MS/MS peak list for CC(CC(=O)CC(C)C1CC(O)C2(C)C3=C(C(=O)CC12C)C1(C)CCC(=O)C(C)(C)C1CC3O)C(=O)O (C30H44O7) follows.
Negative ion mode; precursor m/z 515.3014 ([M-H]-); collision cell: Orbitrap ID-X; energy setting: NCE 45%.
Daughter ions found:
515.3046 8
497.2932 27
453.3026 8 C29H41O4-
435.2928 11
355.2293 9 C23H31O3-
332.1638 6 C19H24O5-
301.1809 48 C19H25O3-
300.1734 36 C19H24O3-
299.1653 74 C19H23O3-
285.1847 9 C19H25O2-
285.1496 100 C18H21O3-
233.1543 7 C15H21O2-
195.1022 34 C11H15O3-
191.0556 5
151.1125 11 C10H15O-
149.0601 9 C9H9O2-
